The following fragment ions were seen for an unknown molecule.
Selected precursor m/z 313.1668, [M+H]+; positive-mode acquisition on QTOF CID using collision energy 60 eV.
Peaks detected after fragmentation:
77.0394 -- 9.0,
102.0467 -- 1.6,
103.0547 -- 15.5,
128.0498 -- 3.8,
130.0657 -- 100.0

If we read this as [M+H]+, the neutral should be 313.1668 - 1.0073 = 312.1595 Da.
Elemental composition C17H20N4O2 (+2.9 ppm, RDBE 10), picked from 31 formulas within 10 ppm.
Assign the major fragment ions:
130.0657 C9H8N+, loss of C8H13N3O2
128.0498 C9H6N+, loss of C8H15N3O2
77.0394 C6H5+, loss of C11H16N4O2; phenyl
Possible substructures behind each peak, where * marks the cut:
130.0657 *Cc1cccc2cc[nH]c12
128.0498 *Cc1cccc2cc[nH]c12
Annotated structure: [(1H-indol-7-yl)methyl]({[(2R,5S)-5-(3-methyl-1,2,4-oxadiazol-5-yl)oxolan-2-yl]methyl})amine (C17H20N4O2), Cc1noc(C2CCC(CNCc3cccc4cc[nH]c34)O2)n1
